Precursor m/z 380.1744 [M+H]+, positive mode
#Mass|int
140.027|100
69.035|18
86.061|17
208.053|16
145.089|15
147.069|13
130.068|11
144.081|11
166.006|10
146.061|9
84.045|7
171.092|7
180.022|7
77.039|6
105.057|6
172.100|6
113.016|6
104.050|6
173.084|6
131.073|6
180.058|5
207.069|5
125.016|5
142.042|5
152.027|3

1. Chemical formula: C19H26ClN3O3
2. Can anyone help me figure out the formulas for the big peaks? 208.053 C11H11ClNO+, 145.089 C10H11N+, 140.027 C7H7ClN+, 86.061 C4H8NO+, 69.035 C4H5O+
3. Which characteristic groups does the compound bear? amide, tertiary amine, benzene ring, morpholine, aryl chloride
4. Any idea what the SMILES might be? O=C(CCCNC(=O)C1CC1)Nc1ccc(Cl)c(CN2CCOCC2)c1
5. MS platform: Bruker timsTOF Pro 2
6. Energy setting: 60 eV
7. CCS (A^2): 182.8
